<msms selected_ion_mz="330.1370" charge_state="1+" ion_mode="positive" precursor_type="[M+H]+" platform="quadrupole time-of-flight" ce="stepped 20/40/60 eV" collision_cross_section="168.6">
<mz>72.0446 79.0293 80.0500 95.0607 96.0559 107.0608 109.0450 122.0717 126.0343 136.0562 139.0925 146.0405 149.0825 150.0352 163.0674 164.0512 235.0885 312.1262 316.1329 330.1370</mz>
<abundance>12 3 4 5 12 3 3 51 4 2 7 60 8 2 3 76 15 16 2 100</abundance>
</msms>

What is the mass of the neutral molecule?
329.1288
m/z 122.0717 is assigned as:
C6H8N3+
Which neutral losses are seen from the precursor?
H2O (water) to 312.1262
Molecular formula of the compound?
C16H16FN5O2
Molecular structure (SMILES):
O=C1CC(C(=O)NCCNc2ncccn2)c2ccc(F)cc2N1
